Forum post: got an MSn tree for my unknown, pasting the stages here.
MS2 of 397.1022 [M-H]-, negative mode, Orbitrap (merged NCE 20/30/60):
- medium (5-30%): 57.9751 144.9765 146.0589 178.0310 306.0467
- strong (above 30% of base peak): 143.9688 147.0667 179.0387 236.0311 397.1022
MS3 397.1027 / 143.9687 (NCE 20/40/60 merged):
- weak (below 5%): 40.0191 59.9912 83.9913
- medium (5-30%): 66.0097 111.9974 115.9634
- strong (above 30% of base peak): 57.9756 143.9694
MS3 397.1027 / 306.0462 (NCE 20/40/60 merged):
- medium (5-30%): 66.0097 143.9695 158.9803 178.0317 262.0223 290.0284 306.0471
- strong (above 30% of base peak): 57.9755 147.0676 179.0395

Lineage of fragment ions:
C17H17N8S2-, minus C14H15N5 gives C3H2N3S2-
C17H17N8S2-, minus C7H7 gives C10H10N8S2-
Question: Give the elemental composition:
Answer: C17H18N8S2
Question: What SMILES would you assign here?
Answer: Cc1cc(C)n2nc(SCc3nnc(SCc4ccccc4)n3N)nc2n1
